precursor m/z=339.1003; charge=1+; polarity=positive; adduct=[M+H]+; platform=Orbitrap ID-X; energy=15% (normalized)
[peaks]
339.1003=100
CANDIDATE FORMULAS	C13H20FO7P (-0.1 ppm), C18H15ClN4O (-1.2 ppm), C8H21ClF2N6S2 (+1.3 ppm); 47 CHNOPSFCl formulas within 5 ppm
FORMULA	C18H15ClN4O
